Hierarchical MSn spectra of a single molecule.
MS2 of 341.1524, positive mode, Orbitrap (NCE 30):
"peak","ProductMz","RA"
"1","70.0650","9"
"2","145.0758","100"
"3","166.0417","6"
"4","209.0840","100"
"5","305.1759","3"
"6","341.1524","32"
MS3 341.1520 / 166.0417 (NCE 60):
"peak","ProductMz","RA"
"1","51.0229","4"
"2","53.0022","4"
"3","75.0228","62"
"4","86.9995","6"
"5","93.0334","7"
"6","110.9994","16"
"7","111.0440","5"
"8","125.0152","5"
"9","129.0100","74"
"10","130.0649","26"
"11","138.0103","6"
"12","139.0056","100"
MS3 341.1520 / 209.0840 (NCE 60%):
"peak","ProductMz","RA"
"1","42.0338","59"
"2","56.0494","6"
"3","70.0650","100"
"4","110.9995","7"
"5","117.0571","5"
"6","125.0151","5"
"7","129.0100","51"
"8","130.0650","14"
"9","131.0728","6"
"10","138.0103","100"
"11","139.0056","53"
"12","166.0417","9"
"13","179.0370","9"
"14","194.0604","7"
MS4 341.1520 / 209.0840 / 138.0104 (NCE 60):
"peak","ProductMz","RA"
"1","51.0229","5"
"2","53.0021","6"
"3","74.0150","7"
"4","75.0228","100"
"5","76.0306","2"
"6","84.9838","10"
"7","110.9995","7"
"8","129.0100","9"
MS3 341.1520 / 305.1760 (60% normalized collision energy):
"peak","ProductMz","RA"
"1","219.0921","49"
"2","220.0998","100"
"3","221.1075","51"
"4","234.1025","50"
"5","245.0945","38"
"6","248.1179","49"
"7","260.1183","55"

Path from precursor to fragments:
C19H22ClN4+, minus C10H13N3 gives C9H9ClN+
C19H22ClN4+, minus C8H8N2 gives C11H14ClN2+, minus C4H9N gives C7H5ClN+
C19H22ClN4+, minus ClH gives C19H21N4+
1. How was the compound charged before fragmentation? [M+H]+
2. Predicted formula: C19H21ClN4
3. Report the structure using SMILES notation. Cn1c(CN2CCN(c3cccc(Cl)c3)CC2)nc2ccccc21
